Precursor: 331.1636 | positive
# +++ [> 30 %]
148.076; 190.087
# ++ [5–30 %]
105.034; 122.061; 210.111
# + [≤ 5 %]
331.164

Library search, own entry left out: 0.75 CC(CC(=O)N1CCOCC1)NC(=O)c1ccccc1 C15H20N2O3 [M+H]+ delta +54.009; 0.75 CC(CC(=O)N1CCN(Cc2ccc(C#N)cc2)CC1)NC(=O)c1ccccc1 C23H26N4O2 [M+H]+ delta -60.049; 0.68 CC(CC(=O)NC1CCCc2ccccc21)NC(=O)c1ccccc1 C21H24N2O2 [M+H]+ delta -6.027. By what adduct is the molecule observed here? [M+H]+. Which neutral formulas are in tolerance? C17H25F2O2P (+0.9 ppm), C16H21F3N2O2 (+2.5 ppm), C16H27ClN2OS (+9.3 ppm); 47 CHNOPSFCl formulas within 10 ppm. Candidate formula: C16H21F3N2O2. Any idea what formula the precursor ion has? C16H22F3N2O2+. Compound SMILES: CCCN(CC(F)(F)F)C(=O)CC(C)NC(=O)c1ccccc1. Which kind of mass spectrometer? Bruker timsTOF Pro 2. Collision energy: 20 eV. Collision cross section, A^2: 175.8.
